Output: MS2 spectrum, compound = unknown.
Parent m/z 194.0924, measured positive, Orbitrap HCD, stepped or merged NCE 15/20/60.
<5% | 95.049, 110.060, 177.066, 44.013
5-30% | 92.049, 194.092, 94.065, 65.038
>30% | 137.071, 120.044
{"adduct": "[M+H]+", "formula": "C9H11N3O2", "smiles": "NCC(=O)Nc1ccc(C(N)=O)cc1", "name": "4-(2-aminoacetamido)benzamide"}
